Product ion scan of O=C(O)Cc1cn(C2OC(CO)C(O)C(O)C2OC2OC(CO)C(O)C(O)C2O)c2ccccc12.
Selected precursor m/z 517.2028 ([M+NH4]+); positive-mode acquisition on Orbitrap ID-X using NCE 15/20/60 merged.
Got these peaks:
intense (30-100%) | 130.0650 [C9H8N+] / 176.0708 [C10H10NO2+] / 338.1234 [C16H20NO7+]
moderate (5-30%) | 85.0281 [C4H5O2+] / 144.0807 [C10H10N+] / 172.0757 [C11H10NO+] / 218.0814 [C12H12NO3+] / 320.1130 [C16H18NO6+]
faint (0-5%) | 69.0332 [C4H5O+] / 97.0282 [C5H5O2+] / 188.0707 [C11H10NO2+] / 302.1021 [C16H16NO5+]
